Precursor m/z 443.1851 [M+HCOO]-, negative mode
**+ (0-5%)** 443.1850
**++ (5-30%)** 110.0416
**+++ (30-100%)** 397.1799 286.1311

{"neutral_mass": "398.1867", "formula": "C20H23FN6O2", "precursor_ion": "C21H24FN6O4-", "fragments": "397.1799 C20H22FN6O2-, 286.1311 C14H16N5O2-, 110.0416 C6H5FN-", "neutral_losses": "CH2O2 (formic acid from the adduct) to 397.1799", "smiles": "Cc1c(-c2cc(CN3CCC(NC(=O)Nc4ccc(F)cc4)C3)on2)cnn1C", "instrument": "Bruker timsTOF Pro 2", "collision_energy": "20 eV", "ccs": "204.9"}
